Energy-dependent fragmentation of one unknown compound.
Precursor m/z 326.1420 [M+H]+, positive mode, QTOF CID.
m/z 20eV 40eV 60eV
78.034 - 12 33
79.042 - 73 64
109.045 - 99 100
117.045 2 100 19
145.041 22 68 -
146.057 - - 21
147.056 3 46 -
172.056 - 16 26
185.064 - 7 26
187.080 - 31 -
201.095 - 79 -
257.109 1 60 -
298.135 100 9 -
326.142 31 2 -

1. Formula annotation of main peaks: 257.109 C15H14FN2O+, 147.056 C8H7N2O+, 145.041 C8H5N2O+, 117.045 C7H5N2+, 109.045 C7H6F+, 78.034 C5H4N+
2. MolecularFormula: C17H16FN5O
3. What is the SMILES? n1ccn(-c2cncc(C(=O)NCCCc3cccc(F)c3)c2)n1
